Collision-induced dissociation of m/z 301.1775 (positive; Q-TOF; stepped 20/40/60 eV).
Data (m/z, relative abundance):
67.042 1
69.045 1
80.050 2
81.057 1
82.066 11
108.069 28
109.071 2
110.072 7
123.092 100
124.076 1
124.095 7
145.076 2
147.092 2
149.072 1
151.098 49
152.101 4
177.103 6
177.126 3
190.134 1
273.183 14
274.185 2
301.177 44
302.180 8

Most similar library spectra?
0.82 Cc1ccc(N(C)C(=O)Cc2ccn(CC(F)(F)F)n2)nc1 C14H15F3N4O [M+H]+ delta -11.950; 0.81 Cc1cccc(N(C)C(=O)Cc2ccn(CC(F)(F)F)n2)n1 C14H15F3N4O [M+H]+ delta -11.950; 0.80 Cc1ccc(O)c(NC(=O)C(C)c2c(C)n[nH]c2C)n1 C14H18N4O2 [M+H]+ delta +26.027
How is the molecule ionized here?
[M+H]+
Predicted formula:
C15H20N6O
Suggested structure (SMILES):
CCc1cnccc1NC(=O)C1Cn2c(C)nnc2CN1C
